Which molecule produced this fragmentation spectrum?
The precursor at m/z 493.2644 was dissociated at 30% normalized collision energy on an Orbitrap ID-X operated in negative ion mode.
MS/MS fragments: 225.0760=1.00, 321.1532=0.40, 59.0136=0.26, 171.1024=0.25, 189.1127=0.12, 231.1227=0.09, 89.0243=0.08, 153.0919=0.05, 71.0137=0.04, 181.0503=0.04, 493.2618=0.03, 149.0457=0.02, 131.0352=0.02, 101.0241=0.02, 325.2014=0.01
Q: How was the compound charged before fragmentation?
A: [M-H]-
Q: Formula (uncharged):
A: C23H42O11
Q: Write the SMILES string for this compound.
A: OC1C(CO)OC(OC(CC(O)CC(=O)OC(CC(O)CC(=O)O)C(C)CC)C(C)CC)C1O
